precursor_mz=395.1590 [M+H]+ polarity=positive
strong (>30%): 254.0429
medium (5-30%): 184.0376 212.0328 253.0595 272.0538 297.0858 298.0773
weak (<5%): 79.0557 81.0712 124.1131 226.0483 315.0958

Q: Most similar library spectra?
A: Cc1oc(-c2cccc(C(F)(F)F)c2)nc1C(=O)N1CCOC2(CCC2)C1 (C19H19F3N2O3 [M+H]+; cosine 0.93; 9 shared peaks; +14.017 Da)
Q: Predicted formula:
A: C20H21F3N2O3
Q: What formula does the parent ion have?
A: C20H22F3N2O3+
Q: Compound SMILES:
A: C12(CCCC1)CN(C(=O)c1nc(-c3cccc(C(F)(F)F)c3)oc1C)CCO2
Q: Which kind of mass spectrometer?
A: Bruker timsTOF Pro 2
Q: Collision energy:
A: 40 eV
Q: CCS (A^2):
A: 195.4
